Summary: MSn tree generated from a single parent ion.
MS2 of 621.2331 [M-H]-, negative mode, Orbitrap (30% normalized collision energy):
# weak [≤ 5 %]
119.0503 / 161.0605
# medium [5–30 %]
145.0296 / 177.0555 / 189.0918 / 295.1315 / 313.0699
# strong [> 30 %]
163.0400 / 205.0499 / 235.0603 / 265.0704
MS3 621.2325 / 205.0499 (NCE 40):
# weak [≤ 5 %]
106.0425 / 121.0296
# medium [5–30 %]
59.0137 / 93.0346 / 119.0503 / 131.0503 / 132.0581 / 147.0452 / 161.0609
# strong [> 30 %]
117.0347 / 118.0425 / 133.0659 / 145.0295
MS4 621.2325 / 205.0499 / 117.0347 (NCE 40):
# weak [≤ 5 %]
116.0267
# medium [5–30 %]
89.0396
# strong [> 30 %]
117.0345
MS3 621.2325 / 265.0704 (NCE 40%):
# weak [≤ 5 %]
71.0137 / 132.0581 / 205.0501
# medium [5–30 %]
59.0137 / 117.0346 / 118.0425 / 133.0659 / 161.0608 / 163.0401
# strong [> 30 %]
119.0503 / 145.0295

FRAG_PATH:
C34H37O11-, minus C23H28O7 gives C11H9O4-, minus C3H4O3 gives C8H5O-
C34H37O11-, minus C21H24O5 gives C13H13O6-
Q: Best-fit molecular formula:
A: C34H38O11
Q: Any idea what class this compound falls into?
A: Phenylpropanoids and polyketides > Diarylheptanoids > Linear diarylheptanoids
Q: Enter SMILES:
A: O=C(CCc1ccc(O)cc1)CC(CCc1ccc(O)cc1)OC1OC(COC(=O)C=Cc2ccc(O)cc2)C(O)C(O)C1O
